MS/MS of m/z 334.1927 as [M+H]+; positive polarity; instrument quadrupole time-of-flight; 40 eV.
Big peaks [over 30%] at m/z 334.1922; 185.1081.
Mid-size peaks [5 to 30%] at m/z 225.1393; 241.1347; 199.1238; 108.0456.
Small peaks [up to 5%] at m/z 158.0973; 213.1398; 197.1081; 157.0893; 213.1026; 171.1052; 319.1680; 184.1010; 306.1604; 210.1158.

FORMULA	C21H23N3O
SMILES	c1cnccc1COC1CCN(c2cc(CC)nc3ccccc23)C1
NAME	2-ethyl-4-{3-[(pyridin-4-yl)methoxy]pyrrolidin-1-yl}quinoline
